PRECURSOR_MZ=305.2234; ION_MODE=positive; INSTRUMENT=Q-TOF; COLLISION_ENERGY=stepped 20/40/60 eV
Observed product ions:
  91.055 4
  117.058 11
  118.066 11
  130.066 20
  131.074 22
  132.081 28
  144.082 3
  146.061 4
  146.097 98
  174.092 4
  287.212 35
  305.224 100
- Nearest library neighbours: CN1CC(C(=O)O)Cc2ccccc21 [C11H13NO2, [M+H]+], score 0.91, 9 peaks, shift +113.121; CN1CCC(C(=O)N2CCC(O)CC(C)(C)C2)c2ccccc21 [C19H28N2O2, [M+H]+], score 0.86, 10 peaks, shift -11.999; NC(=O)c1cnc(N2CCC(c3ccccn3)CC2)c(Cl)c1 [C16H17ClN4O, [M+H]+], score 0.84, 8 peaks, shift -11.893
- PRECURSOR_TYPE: [M+H]+
- Which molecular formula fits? C18H28N2O2
- Assign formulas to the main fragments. 287.212 C18H27N2O+; 174.092 C11H12NO+; 146.097 C10H12N+; 132.081 C9H10N+; 131.074 C9H9N+; 130.066 C9H8N+; 118.066 C8H8N+; 117.058 C8H7N+
- Mass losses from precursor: H2O (water) to 287.212
- Report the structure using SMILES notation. CCC(NC(=O)C1CCN(C)c2ccccc21)C(O)C(C)C
